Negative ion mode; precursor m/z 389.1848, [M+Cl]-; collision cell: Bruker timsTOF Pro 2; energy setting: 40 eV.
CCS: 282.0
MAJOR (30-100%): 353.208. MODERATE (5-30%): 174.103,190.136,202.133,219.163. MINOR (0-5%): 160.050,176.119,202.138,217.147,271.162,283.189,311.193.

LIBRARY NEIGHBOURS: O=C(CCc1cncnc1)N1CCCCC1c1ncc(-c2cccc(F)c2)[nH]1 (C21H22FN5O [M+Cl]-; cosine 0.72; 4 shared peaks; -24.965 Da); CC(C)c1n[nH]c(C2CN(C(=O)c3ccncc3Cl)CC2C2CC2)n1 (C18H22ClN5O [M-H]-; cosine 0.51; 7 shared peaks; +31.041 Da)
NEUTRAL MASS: 354.2168
CANDIDATE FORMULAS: C13H31ClN6O3 (+2.2 ppm), C19H26N6O (-4.0 ppm), C11H28ClFN10 (-4.8 ppm), C12H28F2N8S (+8.0 ppm); 35 CHNOPSFCl formulas within 10 ppm
FORMULA: C19H26N6O
SMILES: C1(C2CC2)CN(C(=O)c2cncnc2CC)CC1c1nc(C(C)C)n[nH]1
